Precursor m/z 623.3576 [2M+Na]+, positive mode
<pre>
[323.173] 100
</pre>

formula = C18H24N2O2
fragments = 323.173 C18H24N2NaO2+
instrument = Bruker timsTOF Pro 2
collision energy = 20 eV
ccs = 245.5
